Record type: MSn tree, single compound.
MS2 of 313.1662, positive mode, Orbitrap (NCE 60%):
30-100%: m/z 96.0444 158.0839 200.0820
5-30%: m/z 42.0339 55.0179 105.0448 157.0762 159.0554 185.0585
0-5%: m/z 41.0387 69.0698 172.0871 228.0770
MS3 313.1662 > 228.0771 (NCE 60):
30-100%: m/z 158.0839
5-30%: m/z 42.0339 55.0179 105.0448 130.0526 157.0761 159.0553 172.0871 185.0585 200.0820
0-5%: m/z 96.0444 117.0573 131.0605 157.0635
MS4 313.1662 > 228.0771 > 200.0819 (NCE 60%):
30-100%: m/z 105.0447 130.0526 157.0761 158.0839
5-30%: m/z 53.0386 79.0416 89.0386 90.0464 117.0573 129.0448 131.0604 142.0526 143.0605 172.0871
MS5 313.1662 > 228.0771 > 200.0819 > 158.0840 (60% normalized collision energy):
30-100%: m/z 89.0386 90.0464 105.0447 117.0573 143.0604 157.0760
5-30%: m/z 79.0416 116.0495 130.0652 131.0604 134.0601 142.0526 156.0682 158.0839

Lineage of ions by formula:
C17H21N4O2+ -(C5H11N)-> C12H10N3O2+ -(CO)-> C11H10N3O+ -(CNO)-> C10H10N2+
1. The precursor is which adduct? [M+H]+
2. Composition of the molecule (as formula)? C17H20N4O2
3. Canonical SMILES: n1c(-c2cccnc2)[nH]c(=O)c(CC(=O)NC(C)C2CC2)c1C
